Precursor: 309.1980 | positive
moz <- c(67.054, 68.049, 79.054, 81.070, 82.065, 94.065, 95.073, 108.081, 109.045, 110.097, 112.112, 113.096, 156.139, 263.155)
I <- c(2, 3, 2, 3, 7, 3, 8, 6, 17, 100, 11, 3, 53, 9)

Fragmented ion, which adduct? [M+H]+
Possible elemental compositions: C10H25FN8S (+0.1 ppm), C17H25FN2O2 (+2.3 ppm), C15H30FO3P (-3.0 ppm), C9H24N8O4 (-4.3 ppm); 15 CHNOPSFCl formulas within 10 ppm
Give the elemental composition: C17H25FN2O2
What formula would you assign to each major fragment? 156.139 C9H18NO+; 110.097 C7H12N+; 109.045 C7H6F+
Known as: 2-[4-(ethoxymethyl)piperidin-1-yl]-N-[(4-fluorophenyl)methyl]acetamide
SMILES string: CCOCC1CCN(CC(=O)NCc2ccc(F)cc2)CC1
MS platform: Bruker timsTOF Pro 2
CE: 40 eV
Collision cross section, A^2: 179.4
